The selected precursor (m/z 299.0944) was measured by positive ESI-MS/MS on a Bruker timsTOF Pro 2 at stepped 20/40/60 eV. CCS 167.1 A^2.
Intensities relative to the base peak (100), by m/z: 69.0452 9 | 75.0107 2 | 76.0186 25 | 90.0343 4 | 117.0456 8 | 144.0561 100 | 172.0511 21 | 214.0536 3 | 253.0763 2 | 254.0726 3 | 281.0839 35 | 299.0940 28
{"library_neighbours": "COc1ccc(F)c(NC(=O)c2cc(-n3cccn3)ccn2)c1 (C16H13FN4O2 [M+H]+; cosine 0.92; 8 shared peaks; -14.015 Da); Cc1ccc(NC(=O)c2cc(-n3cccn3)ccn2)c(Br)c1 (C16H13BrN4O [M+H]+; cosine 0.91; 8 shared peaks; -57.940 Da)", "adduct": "[M+H]+", "formula": "C15H11FN4O2", "fragments": "281.0839 C15H10FN4O+, 144.0561 C8H6N3+, 76.0186 C5H2N+", "neutral_losses": "H2O (water) to 281.0839", "groups": "amide, phenol, benzene ring, pyridine, pyrazole, aryl fluoride", "name": "N-(5-fluoro-2-hydroxyphenyl)-4-(1H-pyrazol-1-yl)pyridine-2-carboxamide", "smiles": "O=C(Nc1cc(F)ccc1O)c1cc(-n2cccn2)ccn1"}
